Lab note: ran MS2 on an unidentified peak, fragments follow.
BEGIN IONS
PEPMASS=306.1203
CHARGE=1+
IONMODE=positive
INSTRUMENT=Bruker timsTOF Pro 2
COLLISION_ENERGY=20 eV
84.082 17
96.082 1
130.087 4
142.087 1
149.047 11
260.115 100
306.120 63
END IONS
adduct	[M+H]+
formula	C13H15N5O4
name	rac-(2R,5R)-5-methyl-1-(2-{4-oxo-1H,2H,4H-pyrazolo[3,4-d]pyrimidin-1-yl}acetyl)pyrrolidine-2-carboxylic acid
smiles	C1CC(C)N(C(=O)Cn2[nH]cc3c(=O)ncnc2-3)C1C(=O)O
